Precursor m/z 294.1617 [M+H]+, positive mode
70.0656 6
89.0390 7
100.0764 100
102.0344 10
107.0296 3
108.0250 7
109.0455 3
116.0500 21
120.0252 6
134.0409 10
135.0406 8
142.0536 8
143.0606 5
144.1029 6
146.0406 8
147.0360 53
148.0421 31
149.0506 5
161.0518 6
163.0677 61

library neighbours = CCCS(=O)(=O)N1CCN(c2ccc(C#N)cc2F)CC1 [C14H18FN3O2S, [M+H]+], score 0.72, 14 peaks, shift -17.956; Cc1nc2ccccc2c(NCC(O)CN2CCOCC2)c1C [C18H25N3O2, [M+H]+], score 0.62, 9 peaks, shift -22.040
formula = C15H20FN3O2
precursor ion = C15H21FN3O2+
diagnostic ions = 100.0764 = methylene-morpholinium
smiles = CN(CC(O)CN1CCOCC1)c1ccc(C#N)cc1F
instrument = Bruker timsTOF Pro 2
collision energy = 60 eV
ccs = 169.0
